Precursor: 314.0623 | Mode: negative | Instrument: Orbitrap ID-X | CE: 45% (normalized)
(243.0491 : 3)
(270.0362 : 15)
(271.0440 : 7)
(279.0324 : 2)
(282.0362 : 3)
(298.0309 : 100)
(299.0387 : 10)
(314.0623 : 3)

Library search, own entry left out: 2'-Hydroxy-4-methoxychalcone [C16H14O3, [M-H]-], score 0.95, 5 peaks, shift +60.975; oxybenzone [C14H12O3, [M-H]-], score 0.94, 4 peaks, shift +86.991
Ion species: [M-H]-
What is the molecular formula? C17H11F2NO3
Proposed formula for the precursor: C17H10F2NO3-
What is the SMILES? COc1ccc(C(=O)c2c[nH]c3cc(F)c(F)cc3c2=O)cc1
